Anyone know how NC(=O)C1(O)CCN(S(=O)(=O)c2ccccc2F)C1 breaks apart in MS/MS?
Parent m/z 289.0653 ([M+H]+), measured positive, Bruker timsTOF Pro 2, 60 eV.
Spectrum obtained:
| m/e | Intensity | Ion |
| --- | --- | --- |
| 74.016 | 19 |  |
| 75.024 | 41 |  |
| 94.030 | 5 |  |
| 95.030 | 100 | C6H4F+ |
| 111.056 | 10 |  |
| 115.002 | 15 |  |
| 123.036 | 4 |  |
| 142.997 | 13 | C6H4FOS+ |
